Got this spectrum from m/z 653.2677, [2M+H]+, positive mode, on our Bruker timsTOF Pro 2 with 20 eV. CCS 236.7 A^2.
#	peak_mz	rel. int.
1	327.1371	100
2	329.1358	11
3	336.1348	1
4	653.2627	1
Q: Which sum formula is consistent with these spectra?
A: C15H22N2O4S
Q: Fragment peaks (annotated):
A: 327.1371 C15H23N2O4S+
